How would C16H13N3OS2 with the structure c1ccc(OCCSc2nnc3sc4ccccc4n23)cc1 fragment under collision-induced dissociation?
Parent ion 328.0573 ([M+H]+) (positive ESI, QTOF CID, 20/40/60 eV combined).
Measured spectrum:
strong (>30%): 77.0386 149.0173 177.9787 328.0577
medium (5-30%): 91.0544 93.0701 102.0341 103.0544 105.0451 121.0652 165.9782 205.9848 206.9918 207.9988 234.0163
weak (<5%): 108.0032 122.0061 191.9816 192.9888
Collision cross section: 171.9
